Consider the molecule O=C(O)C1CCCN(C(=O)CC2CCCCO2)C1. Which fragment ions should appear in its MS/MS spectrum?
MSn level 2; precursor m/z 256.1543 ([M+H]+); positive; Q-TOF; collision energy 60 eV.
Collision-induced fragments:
77.039 11
79.055 28
81.071 18
82.066 5
84.081 100
85.065 9
112.077 16
130.087 3
Collision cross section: 155.5
